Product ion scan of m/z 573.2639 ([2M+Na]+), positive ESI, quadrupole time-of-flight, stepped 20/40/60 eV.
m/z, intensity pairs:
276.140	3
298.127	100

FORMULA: C13H17N5O2
FRAGMENTS: 298.127 C13H17N5NaO2+
